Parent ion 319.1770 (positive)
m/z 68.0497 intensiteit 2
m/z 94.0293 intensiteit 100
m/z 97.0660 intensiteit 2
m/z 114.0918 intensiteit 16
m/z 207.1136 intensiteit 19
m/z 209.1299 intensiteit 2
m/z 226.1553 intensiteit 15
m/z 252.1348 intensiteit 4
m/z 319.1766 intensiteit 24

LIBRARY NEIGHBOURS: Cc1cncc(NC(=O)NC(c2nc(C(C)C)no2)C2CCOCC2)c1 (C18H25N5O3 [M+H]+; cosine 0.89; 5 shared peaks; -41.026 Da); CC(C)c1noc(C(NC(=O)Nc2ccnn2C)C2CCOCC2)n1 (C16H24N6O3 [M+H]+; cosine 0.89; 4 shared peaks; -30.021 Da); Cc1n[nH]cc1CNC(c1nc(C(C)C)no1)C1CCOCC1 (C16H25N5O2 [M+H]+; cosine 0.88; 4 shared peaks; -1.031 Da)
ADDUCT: [M+H]+
FORMULA: C16H22N4O3
PRECURSOR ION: C16H23N4O3+
GROUPS: amide
SMILES: C(NC(=O)c1ccc[nH]1)(c1nc(C(C)C)no1)C1CCOCC1
INSTRUMENT: Bruker timsTOF Pro 2
COLLISION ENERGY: 20 eV
CCS: 176.1
